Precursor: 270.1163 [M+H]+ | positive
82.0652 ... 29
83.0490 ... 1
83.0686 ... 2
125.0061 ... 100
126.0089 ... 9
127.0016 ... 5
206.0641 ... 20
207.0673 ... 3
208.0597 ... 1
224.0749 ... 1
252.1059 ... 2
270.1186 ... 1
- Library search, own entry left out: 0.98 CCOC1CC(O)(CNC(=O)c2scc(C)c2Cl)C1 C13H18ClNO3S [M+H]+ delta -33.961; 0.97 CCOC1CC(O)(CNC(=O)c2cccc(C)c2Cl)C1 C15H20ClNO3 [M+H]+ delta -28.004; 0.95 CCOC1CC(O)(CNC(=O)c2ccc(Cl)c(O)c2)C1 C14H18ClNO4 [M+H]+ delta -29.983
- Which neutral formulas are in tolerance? C13H19NO3S (+1.7 ppm), C9H18F2N3O2P (-5.4 ppm), C10H18ClF2N3O (-6.0 ppm), C11H16FN5S (-7.5 ppm), C9H19NO8 (-7.6 ppm); 16 CHNOPSFCl formulas within 10 ppm
- Best-fit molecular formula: C13H19NO3S
- Which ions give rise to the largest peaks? 206.0641 C11H12NOS+; 125.0061 C6H5OS+; 82.0652 C5H8N+
- Unsaturation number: 5
- Deduced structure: CCOC1CC(O)(CNC(=O)c2ccc(C)s2)C1
- Instrument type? Bruker timsTOF Pro 2
- Which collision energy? 20 eV
- CCS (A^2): 161.2
